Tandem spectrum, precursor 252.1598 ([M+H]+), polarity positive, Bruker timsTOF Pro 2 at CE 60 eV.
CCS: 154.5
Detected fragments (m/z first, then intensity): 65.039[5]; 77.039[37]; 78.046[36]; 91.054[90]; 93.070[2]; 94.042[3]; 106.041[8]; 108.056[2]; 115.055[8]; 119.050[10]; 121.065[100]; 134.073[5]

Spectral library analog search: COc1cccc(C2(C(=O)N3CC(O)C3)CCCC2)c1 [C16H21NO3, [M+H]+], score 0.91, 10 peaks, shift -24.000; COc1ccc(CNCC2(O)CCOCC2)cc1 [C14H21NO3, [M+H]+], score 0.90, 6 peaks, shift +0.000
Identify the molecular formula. C14H21NO3
Interpreted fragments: 121.065 C8H9O+; 119.050 C8H7O+; 91.054 C7H7+; 78.046 C6H6+; 77.039 C6H5+
Diagnostic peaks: 121.065 = methoxybenzyl, 91.054 = benzyl/tropylium, 77.039 = phenyl
Elucidated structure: CCN(CC(=O)O)C(C)Cc1ccc(OC)cc1
Name: 2-{ethyl[1-(4-methoxyphenyl)propan-2-yl]amino}acetic acid
